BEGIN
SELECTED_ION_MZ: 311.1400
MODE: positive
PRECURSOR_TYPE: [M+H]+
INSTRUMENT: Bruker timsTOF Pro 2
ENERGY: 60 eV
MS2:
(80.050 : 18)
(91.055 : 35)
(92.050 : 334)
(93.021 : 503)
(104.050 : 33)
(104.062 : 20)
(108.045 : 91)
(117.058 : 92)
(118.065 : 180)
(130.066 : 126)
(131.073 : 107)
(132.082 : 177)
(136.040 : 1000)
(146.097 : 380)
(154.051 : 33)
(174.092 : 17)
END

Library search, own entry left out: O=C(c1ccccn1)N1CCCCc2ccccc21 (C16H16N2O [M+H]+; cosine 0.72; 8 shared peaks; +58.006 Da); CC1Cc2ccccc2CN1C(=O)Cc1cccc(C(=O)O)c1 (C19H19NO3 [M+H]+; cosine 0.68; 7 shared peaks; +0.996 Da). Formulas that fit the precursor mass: C11H18N8OS (+1.0 ppm), C18H18N2O3 (+3.2 ppm), C10H23ClN6OS (-4.9 ppm), C14H24ClFO4 (-6.4 ppm); 39 CHNOPSFCl formulas within 10 ppm. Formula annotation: C18H18N2O3. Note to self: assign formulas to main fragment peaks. 146.097 C10H12N+, 136.040 C7H6NO2+, 93.021 C5H3NO+. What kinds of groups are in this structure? ester; amide; methoxy; benzene ring; pyridine. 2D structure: c1cc(C(=O)OC)cnc1C(=O)N1CC(C)Cc2ccccc21. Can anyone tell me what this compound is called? methyl 6-(3-methyl-1,2,3,4-tetrahydroquinoline-1-carbonyl)pyridine-3-carboxylate.
